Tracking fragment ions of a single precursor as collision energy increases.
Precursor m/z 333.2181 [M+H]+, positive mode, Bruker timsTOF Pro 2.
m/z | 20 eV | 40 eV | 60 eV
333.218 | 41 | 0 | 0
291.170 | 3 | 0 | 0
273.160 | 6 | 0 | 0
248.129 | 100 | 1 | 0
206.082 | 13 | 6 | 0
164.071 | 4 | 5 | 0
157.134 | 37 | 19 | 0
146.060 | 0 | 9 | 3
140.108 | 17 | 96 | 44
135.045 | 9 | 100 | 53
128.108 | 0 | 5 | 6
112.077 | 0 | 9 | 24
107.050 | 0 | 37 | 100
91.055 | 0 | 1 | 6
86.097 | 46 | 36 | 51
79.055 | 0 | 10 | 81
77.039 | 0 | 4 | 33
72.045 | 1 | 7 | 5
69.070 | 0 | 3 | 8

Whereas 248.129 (C14H18NO3+) is the most intense fragment under gentle conditions, 107.050 (C7H7O+) prevails under harsh ones.
Dominant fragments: 248.129 C14H18NO3+; 206.082 C11H12NO3+; 157.134 C8H17N2O+; 140.108 C8H14NO+; 135.045 C8H7O2+; 112.077 C6H10NO+; 107.050 C7H7O+; 86.097 C5H12N+
Write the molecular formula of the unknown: C19H28N2O3
Molecular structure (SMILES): CC(C)Oc1ccccc1CC(=O)NCCC(=O)N1CCCCC1
What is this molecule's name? N-[3-oxo-3-(piperidin-1-yl)propyl]-2-[2-(propan-2-yloxy)phenyl]acetamide
